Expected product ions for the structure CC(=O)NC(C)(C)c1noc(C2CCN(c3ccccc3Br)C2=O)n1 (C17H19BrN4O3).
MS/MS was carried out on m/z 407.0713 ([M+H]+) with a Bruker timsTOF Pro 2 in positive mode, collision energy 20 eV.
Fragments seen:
ProductMz	I(rel)	annotation
100.077	999	C5H10NO+
142.098	30	C6H12N3O+
237.987	58	C10H9BrNO+
265.982	149
267.980	186
347.052	105	C15H16BrN4O+
348.035	325	C15H15BrN3O2+
365.051	44
365.061	274	C15H18BrN4O2+
366.059	21
367.062	363
407.073	326	C17H20BrN4O3+
